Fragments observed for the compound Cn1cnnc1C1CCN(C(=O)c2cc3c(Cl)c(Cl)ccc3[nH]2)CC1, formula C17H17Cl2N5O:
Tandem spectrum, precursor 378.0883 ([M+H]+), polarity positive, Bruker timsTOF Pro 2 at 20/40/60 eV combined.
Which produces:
msms = {82.065: 89, 84.056: 45, 122.072: 45, 123.079: 56, 134.072: 25, 150.103: 267, 156.961: 175, 165.114: 81, 167.130: 999, 183.972: 133, 193.109: 932, 211.967: 269, 378.089: 726}
Collision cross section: 191.3
